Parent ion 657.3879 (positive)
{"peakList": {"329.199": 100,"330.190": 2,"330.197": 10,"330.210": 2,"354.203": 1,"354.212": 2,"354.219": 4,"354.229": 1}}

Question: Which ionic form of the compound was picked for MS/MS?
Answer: [2M+H]+
Question: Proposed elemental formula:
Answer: C18H24N4O2
Question: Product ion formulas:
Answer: 329.199 C18H25N4O2+
Question: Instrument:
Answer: Bruker timsTOF Pro 2
Question: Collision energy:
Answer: 20 eV
Question: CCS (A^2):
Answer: 266.4
